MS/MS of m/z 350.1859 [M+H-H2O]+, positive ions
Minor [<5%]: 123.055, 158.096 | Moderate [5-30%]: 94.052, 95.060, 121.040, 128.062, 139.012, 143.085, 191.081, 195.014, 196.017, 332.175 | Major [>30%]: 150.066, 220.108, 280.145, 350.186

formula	C21H25N3O3
rdbe	11
smiles	c1c(C(=O)N2CCC(O)(c3ccccc3)CC2)ccnc1NC(=O)C(C)C
instrument	Orbitrap ID-X
collision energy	merged NCE 20/30/60
